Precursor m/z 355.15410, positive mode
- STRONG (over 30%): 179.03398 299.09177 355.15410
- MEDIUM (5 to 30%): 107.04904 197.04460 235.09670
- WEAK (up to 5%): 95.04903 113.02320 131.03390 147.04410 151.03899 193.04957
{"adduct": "[M+H]+", "candidate_formulas": "C21H22O5 (+0.3 ppm), C13H24ClFN4O4 (-0.5 ppm), C15H15FN10 (+0.9 ppm), C12H16F2N10O (-2.4 ppm); 33 CHNOPSFCl formulas within 5 ppm", "formula": "C21H22O5", "precursor_ion": "C21H23O5+", "class": "Flavans", "np_class": "Shikimates and Phenylpropanoids / Flavonoids / Flavanones", "smiles": "COc1cc(O)c(CC=C(C)C)c2c1C(=O)CC(c1ccc(O)cc1)O2", "name": "Isoxanthohumol(Sophora)", "reported_from": "Humulus lupulus, Sophora flavescens, Megaselia flavescens", "instrument": "Orbitrap ID-X", "collision_energy": "stepped or merged NCE 20/30/60"}
